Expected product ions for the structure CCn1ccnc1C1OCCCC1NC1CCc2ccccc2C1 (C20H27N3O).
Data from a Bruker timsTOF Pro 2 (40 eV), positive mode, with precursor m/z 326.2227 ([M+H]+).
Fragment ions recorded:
81.045 (9), 82.053 (5), 91.055 (10), 97.077 (4), 109.077 (58), 111.092 (8), 116.063 (2), 123.093 (6), 129.071 (4), 131.086 (63), 137.072 (6), 149.108 (7), 151.088 (21), 151.124 (6), 161.108 (4), 179.119 (100), 181.130 (3), 196.145 (3), 326.223 (2)
